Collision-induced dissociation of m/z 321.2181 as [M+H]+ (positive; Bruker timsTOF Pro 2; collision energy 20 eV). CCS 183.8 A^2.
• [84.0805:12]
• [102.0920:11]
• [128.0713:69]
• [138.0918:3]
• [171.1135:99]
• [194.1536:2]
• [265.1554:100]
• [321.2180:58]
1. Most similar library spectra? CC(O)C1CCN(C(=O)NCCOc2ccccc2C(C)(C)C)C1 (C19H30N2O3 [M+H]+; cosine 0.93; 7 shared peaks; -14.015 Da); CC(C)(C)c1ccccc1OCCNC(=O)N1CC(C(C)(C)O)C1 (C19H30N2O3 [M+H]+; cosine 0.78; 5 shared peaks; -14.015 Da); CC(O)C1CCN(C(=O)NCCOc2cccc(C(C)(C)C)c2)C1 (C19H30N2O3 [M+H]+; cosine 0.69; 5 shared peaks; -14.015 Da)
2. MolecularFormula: C18H28N2O3
3. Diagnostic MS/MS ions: 84.0805 = tetrahydropyridinium (piperidine type)
4. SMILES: CC(C)(C)c1ccccc1OCCNC(=O)N1CCC(O)CC1
